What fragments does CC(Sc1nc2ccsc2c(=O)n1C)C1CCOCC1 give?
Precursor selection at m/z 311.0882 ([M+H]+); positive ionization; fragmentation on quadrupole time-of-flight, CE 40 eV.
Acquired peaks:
m/z: 67.055 69.070 71.050 83.086 93.070 95.086 113.097 126.001 165.012 167.958 180.989 199.000 271.049
Relative: 4 5 2 4 3 22 7 14 100 20 3 62 3
label: [C5H7+] [C5H9+] [C4H7O+] [C6H11+] [C7H9+] [C7H11+] [C7H13O+] - [C7H5N2OS+] [C6H2NOS2+] [C7H5N2S2+] [C7H7N2OS2+] -
